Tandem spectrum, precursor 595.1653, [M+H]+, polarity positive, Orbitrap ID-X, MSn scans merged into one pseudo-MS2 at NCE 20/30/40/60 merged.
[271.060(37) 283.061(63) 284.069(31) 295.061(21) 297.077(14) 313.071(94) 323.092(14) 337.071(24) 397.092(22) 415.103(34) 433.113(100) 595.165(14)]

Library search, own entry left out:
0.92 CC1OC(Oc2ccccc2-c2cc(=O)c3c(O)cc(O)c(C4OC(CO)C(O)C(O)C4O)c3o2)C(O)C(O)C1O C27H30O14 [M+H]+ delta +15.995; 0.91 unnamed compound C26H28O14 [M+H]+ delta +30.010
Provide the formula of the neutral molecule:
C27H30O15
What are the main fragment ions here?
433.113 C21H21O10+; 313.071 C17H13O6+; 283.061 C16H11O5+
Degree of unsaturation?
13
Is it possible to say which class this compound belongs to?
Flavonoid glycosides
NP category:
Shikimates and Phenylpropanoids / Flavonoids
Present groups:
phenol, alcohol, benzene ring
What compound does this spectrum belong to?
Vicenin 2
Inferred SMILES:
O=c1cc(-c2ccc(O)cc2)oc2c(C3OC(CO)C(O)C(O)C3O)c(O)c(C3OC(CO)C(O)C(O)C3O)c(O)c12
Which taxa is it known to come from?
Passiflora incarnata, Citrus reticulata, among others
